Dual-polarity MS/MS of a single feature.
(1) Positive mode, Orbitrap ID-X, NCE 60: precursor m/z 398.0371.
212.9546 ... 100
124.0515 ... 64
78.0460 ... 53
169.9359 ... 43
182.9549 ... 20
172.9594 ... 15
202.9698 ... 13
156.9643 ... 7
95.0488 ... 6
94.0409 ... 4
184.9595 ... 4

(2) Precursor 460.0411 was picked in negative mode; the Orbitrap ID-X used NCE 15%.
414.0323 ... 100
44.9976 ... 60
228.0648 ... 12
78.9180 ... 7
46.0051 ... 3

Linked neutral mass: 415.0404 from 398.0371 as [M+H-H2O]+, 415.0429 from 460.0411 as [M+HCOO]-
Formula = C20H18BrNO4
Fragments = from the [M+H-H2O]+ precursor, 212.9546 C8H6BrO2+; 172.9594 C6H6BrO+; 169.9359 C6H3BrO+; 156.9643 C6H6Br+; 78.0460 C6H6+
Smiles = COc1ccc(Br)c(C(=O)NCC(O)c2ccc(-c3ccco3)cc2)c1
